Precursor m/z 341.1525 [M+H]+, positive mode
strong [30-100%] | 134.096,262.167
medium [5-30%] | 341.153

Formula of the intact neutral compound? C16H24N2O4S
double_bond_equivalents: 6
Structure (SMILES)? Cc1ccc(N(CC(=O)NCC2CCCO2)S(C)(=O)=O)cc1C
Instrument: Orbitrap ID-X
Collision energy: stepped or merged NCE 15/20/30/60
